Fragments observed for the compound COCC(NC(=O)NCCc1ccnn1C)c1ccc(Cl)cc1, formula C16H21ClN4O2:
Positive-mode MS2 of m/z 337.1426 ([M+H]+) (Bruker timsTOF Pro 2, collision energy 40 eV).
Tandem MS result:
91.055/6 97.077/7 102.047/8 103.055/9 105.071/22 109.077/100 116.063/4 118.042/5 126.103/5 134.073/31 137.016/45 139.031/19 151.031/6 152.083/24 154.043/5 169.042/49
